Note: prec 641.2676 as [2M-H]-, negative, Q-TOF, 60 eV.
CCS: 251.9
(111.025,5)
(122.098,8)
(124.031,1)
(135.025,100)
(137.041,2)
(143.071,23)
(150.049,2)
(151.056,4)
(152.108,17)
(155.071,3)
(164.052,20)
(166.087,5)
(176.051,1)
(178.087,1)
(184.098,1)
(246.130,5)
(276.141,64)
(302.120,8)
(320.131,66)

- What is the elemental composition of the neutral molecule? C17H20FNO4
- Exercise: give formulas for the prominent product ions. 164.052 C9H7FNO-; 143.071 C7H11O3-; 135.025 C8H4FO-
- Substructures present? carboxylic acid, secondary amine, benzene ring, furan, aryl fluoride
- Which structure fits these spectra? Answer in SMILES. O=C(O)C(CNCc1cc2cc(F)ccc2o1)C1CCOCC1
